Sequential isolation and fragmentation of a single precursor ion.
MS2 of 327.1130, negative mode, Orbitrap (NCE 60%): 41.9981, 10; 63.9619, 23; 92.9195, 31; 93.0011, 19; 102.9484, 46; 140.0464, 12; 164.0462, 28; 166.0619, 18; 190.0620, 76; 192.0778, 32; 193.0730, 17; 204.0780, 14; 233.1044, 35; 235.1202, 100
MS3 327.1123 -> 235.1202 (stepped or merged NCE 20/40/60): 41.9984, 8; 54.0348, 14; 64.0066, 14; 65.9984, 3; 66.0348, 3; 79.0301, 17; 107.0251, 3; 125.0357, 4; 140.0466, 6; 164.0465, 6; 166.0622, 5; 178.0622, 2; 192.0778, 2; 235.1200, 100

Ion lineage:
C13H19N4O4S- -(C2H4O2S)-> C11H15N4O2-
adduct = [M-H]-
formula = C13H20N4O4S
smiles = N1(c2cc(=O)n(C)c(=O)[nH]2)CC2CN(S(=O)(=O)CC)CC2C1
